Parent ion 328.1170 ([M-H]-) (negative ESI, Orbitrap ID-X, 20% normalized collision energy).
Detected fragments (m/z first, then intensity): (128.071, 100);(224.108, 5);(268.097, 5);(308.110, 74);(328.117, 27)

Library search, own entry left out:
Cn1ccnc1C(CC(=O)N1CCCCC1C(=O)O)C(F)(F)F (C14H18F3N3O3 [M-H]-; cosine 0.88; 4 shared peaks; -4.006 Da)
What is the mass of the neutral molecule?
329.1239
Formula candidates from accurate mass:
C16H18F3NO3 (+1.2 ppm), C11H22ClF2N5S (-3.0 ppm), C12H20N5O4P (-3.1 ppm), C13H20ClN5O3 (-3.6 ppm), C10H19F3N5O2P (+4.3 ppm); 26 CHNOPSFCl formulas within 5 ppm
Assigned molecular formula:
C16H18F3NO3
Major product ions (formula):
308.110 C16H16F2NO3-; 268.097 C16H14NO3-; 224.108 C15H14NO-; 128.071 C6H10NO2-
Canonical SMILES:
O=C(O)C1CCCN(C(=O)CC(c2ccccc2)C(F)(F)F)C1
